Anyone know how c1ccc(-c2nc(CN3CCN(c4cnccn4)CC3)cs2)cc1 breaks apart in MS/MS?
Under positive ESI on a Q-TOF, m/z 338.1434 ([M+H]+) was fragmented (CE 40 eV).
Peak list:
strong (>30%): 174.0381
medium (5-30%): 70.9962 104.0503
weak (<5%): 122.0723 147.0271 295.1025
